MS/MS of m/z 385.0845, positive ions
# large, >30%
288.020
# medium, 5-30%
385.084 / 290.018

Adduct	[M+H]+
Formula	C16H19BrF2N4
Groups	secondary amine; aniline nitrogen; benzene ring; piperidine; pyrazole; aryl fluoride; aryl bromide
Smiles	Fc1cc(Br)c(CNCc2cc[nH]n2)c(N2CCCCC2)c1F
Instrument	Bruker timsTOF Pro 2
Collision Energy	20 eV
Ccs	173.9
